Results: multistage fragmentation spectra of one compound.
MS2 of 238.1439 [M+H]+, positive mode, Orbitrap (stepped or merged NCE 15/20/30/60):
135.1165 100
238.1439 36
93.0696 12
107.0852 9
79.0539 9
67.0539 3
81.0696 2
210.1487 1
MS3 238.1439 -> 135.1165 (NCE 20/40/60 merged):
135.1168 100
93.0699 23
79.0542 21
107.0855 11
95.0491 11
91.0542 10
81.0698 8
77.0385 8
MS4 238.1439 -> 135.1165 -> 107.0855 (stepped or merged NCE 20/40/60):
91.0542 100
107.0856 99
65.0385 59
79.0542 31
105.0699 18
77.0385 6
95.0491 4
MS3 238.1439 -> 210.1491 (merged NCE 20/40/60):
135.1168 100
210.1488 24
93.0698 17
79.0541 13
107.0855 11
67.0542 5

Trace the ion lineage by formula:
C13H20NO3+ -(C3H5NO3)-> C10H15+ -(C2H4)-> C8H11+
C13H20NO3+ -(CO)-> C12H20NO2+
formula	C13H19NO3
smiles	O=C(O)CNC(=O)C12CC3CC(CC(C3)C1)C2
